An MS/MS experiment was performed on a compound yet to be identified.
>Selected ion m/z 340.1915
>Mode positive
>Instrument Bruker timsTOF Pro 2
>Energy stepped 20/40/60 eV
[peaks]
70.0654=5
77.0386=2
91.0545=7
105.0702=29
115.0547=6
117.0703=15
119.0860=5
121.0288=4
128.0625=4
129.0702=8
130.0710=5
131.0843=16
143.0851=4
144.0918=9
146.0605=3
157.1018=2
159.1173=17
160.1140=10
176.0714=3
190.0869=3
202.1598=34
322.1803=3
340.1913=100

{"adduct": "[M+H]+", "neutral_mass": "339.1834", "precursor_ion": "C21H26NO3+", "fragments": "202.1598 C14H20N+, 159.1173 C12H15+, 105.0702 C8H9+", "diagnostic_ions": "91.0545 = benzyl/tropylium; 70.0654 = pyrrolinium (proline/pyrrolidine immonium)", "formula": "C21H25NO3", "rdbe": "10", "groups": "carboxylic acid, tertiary amine, benzene ring, pyrrolidine", "smiles": "Cc1ccccc1C1CC(C)N(CCOc2ccccc2C(=O)O)C1"}
